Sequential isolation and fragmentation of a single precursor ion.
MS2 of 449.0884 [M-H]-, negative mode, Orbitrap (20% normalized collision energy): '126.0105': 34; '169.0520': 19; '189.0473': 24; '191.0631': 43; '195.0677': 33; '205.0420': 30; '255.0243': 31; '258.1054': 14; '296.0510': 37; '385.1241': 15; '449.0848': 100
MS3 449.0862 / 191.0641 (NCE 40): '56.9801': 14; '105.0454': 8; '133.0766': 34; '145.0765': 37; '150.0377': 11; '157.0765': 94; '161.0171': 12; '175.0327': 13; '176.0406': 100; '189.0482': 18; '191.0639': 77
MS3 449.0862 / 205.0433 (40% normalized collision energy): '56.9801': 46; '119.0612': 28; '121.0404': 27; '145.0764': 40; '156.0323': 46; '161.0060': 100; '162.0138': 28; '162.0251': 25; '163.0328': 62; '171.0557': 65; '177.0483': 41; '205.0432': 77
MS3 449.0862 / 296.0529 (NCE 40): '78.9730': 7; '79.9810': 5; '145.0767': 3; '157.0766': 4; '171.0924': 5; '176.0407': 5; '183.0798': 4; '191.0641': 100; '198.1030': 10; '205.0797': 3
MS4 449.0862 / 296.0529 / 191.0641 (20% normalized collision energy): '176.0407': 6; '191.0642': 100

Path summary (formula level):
C20H22ClN4O2S2-, minus C10H11ClN2O2S gives C10H11N2S-
C20H22ClN4O2S2-, minus C8H8ClN gives C12H14N3O2S2-, minus C2H3NO2S gives C10H11N2S-
FORMULA	C20H23ClN4O2S2
CLASS	Diazinanes / Piperazines
SMILES	n1[nH]c(C)cc1-c1c(C)sc(C)c1S(=O)(=O)N1CCN(c2cccc(Cl)c2)CC1
NAME	1-(3-CHLOROPHENYL)-4-{[2,5-DIMETHYL-4-(3-METHYL-1H-PYRAZOL-5-YL)THIOPHEN-3-YL]SULFONYL}PIPERAZINE
